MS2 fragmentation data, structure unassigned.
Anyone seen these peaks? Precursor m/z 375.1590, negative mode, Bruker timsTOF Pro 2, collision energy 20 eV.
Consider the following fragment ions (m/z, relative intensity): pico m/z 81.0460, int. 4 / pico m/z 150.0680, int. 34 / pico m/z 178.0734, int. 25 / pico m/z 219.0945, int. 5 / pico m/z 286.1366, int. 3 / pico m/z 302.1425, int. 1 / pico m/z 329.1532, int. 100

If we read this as [M+HCOO]-, the neutral should be 375.1590 - 44.9982 = 330.1608 Da.
Of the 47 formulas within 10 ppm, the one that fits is C16H19FN6O (+1.1 ppm, RDBE 10).
Formulas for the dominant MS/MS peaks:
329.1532 C16H18FN6O-, loss of formic acid from the adduct (CH2O2)
219.0945 C12H12FN2O-, loss of C5H8N4O2
178.0734 C7H8N5O-, loss of C10H12FNO2
81.0460 C4H5N2-, loss of C13H15FN4O3
Parts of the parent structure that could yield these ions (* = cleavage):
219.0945 *C(C)NC(=O)NC1CC1c1ccc(F)cc1
178.0734 *C(=O)NC(C)c1nnnn1C1CC1
Identified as 1-[1-(1-cyclopropyl-1H-1,2,3,4-tetrazol-5-yl)ethyl]-3-[(1R,2S)-2-(4-fluorophenyl)cyclopropyl]urea (C16H19FN6O); SMILES: CC(NC(=O)NC1CC1c1ccc(F)cc1)c1nnnn1C1CC1
